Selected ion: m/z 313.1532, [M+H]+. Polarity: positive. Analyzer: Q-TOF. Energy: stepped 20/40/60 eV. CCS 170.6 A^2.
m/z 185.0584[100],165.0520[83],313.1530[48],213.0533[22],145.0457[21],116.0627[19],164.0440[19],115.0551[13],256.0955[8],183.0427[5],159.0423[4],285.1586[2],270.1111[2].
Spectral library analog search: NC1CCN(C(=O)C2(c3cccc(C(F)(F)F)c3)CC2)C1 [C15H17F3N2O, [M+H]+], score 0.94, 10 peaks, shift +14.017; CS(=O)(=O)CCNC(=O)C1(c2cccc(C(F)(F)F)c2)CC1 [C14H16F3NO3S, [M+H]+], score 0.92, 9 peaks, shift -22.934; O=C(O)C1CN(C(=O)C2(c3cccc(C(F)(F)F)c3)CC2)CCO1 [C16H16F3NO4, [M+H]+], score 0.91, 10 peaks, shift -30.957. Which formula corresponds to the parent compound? C16H19F3N2O. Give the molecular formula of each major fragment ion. 256.0955 C13H13F3NO+, 213.0533 C11H8F3O+, 185.0584 C10H8F3+, 183.0427 C10H6F3+, 159.0423 C8H6F3+. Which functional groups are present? amide; secondary amine; benzene ring; piperazine; trifluoromethyl. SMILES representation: c1c(C(F)(F)F)cccc1C1(C(=O)N2CCNC(C)C2)CC1.
